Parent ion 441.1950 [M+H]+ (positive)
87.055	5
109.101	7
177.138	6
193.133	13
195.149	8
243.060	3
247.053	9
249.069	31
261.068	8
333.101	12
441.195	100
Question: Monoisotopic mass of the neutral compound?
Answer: 440.1882
Question: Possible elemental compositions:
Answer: C23H28N4O3S (-1.1 ppm), C23H34ClO4P (-1.4 ppm), C25H29ClN2O3 (+2.4 ppm); 89 CHNOPSFCl formulas within 5 ppm
Question: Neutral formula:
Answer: C23H28N4O3S
Question: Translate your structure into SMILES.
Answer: C(CNC(=O)CN1CN(c2ccc(C)cc2)c2ncccc2S1(=O)=O)C1=CCCCC1
Question: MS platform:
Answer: Orbitrap ID-X
Question: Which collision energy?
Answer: NCE 20
